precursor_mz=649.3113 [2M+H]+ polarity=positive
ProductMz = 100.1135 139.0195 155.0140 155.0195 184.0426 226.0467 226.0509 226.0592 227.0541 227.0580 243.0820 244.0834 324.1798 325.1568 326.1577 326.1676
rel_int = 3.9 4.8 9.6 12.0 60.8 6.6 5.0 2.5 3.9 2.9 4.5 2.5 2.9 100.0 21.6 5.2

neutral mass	324.1508
formula	C16H24N2O3S
precursor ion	C32H49N4O6S2+
fragments	325.1568 C16H25N2O3S+; 184.0426 C8H10NO2S+; 100.1135 C6H14N+
rdbe	6
smiles	C1CCCC(NC(=O)CCNS(=O)(=O)c2ccc(C)cc2)C1
name	N-cyclohexyl-3-(4-methylbenzenesulfonamido)propanamide
instrument	Bruker timsTOF Pro 2
collision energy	stepped 20/40/60 eV
